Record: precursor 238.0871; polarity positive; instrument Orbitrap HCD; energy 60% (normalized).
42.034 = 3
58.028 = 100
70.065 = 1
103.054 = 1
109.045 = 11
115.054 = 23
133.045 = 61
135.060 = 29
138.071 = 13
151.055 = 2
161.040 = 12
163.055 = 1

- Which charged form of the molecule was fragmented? [M+H]+
- Exact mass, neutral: 237.0801
- What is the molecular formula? C12H12FNO3
- Ion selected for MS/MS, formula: C12H13FNO3+
- For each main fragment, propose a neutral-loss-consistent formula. 161.040 C10H6FO+, 138.071 C8H9FN+, 135.060 C9H8F+, 133.045 C9H6F+, 115.054 C9H7+, 109.045 C7H6F+, 58.028 C2H4NO+
- Anything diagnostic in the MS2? 109.045 = fluorobenzyl
- Double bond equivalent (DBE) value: 7
- What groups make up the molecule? carboxylic acid; lactam; benzene ring; aryl fluoride
- Enter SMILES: CN1C(=O)CC(C(=O)O)C1c1ccc(F)cc1
